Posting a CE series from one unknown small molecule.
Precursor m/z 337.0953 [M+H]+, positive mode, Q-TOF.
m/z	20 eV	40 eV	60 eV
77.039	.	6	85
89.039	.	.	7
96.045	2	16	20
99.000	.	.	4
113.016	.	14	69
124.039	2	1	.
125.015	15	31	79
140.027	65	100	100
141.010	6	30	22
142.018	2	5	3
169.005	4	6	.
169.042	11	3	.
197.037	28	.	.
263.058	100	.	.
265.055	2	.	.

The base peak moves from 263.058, C13H12ClN2O2+, at the lowest energy to 140.027, C7H7ClN+, at the highest.
fragments	263.058 C13H12ClN2O2+, 197.037 C10H10ClO2+, 169.042 C9H10ClO+, 141.010 C7H6ClO+, 140.027 C7H7ClN+, 125.015 C7H6Cl+, 113.016 C6H6Cl+, 96.045 C5H6NO+
formula	C16H17ClN2O4
smiles	c1cc(C(NC(=O)Cc2cc(C)on2)C(=O)OCC)ccc1Cl
